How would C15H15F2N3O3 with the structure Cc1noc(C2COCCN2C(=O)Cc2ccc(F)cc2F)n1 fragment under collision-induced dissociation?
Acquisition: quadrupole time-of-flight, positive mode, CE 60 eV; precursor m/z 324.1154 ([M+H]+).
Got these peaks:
strong (>30%): 127.036 86.061
medium (5-30%): 101.020
weak (<5%): 107.029
Ion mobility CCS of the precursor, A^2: 167.1
